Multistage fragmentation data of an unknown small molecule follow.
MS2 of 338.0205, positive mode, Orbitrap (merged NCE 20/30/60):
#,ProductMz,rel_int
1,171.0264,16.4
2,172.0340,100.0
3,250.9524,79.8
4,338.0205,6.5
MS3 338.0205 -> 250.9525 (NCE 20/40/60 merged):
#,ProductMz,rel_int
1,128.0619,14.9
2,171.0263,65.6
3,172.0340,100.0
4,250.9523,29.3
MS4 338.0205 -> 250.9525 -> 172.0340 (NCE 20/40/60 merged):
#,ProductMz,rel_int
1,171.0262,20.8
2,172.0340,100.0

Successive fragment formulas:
C15H17BrNOS+ -(C4H9NO)-> C11H8BrS+ -(Br)-> C11H8S+
Adduct	[M+H]+
Formula	C15H16BrNOS
Smiles	Brc1cc(CN2CCOCC2)c(-c2ccccc2)s1
